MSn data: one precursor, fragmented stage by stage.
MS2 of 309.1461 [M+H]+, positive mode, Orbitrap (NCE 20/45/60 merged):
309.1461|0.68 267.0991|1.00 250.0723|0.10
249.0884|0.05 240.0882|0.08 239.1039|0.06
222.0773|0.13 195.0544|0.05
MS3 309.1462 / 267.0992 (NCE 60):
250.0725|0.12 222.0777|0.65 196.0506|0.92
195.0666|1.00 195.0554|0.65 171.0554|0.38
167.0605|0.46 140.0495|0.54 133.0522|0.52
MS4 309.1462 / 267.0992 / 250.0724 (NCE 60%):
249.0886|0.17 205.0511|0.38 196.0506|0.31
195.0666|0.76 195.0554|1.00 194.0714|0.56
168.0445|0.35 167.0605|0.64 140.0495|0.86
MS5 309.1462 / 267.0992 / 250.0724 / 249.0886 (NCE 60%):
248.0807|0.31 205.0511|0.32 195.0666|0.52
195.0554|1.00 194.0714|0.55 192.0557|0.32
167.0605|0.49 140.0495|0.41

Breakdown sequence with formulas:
C16H17N6O+, minus C3H6 gives C13H11N6O+, minus H3N gives C13H8N5O+
Q: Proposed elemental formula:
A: C16H16N6O
Q: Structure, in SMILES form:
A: CC(C)n1nc(-c2cc3cc(O)ccc3[nH]2)c2c(N)ncnc21
